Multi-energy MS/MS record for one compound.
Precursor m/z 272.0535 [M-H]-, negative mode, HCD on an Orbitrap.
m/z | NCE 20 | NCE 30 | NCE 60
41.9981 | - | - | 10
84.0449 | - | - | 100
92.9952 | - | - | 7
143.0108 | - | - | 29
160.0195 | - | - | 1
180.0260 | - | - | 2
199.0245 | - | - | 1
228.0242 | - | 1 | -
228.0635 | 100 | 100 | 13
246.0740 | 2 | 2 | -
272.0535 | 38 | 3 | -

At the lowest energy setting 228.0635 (C11H9F3NO-) is the base peak; at the highest, 84.0449 (C4H6NO-) is.
fragments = 228.0635 C11H9F3NO-, 143.0108 C7H2F3-, 84.0449 C4H6NO-
formula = C12H10F3NO3
smiles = O=C(O)c1cc(N2CCCC2=O)cc(C(F)(F)F)c1
